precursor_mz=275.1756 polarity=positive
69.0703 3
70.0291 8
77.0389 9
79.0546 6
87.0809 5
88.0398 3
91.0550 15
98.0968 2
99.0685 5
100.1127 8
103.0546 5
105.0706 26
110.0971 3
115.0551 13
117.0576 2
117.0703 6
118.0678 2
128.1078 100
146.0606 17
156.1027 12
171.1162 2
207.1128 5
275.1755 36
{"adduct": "[M+H-CH3OH]+", "candidate_formulas": "C17H26N2O3 (+0.6 ppm), C11H27N6O2P (+4.0 ppm), C15H31O4P (-4.8 ppm), C13H22N8O (+9.4 ppm); 14 CHNOPSFCl formulas within 10 ppm", "formula": "C17H26N2O3", "name": "2-ethyl-N-{[3-(methoxymethyl)phenyl]methyl}-2-methylmorpholine-4-carboxamide", "smiles": "CCC1(C)CN(C(=O)NCc2cccc(COC)c2)CCO1", "instrument": "Bruker timsTOF Pro 2", "collision_energy": "stepped 20/40/60 eV", "ccs": "164.9"}
